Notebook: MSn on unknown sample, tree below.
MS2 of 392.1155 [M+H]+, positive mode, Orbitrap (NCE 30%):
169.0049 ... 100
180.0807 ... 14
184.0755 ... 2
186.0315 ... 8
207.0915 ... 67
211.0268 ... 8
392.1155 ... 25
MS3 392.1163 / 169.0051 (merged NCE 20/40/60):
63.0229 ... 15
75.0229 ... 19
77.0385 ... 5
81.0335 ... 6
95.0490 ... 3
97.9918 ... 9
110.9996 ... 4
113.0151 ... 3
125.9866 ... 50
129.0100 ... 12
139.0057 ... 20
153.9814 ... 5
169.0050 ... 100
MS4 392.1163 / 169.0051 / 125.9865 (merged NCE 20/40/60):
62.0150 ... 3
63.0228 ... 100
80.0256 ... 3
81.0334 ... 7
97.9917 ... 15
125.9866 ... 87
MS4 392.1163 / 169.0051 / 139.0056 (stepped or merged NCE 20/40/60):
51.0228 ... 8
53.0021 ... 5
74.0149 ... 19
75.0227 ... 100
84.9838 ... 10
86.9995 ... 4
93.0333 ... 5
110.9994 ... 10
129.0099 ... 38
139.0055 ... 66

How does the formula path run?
C22H19ClN3O2+, minus C14H13N3 gives C8H6ClO2+, minus C2H3O gives C6H3ClO+
{"formula": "C22H18ClN3O2", "smiles": "COc1ccc(Cl)cc1C(=O)NN=Cc1ccc2c(c1)c1ccccc1n2C"}
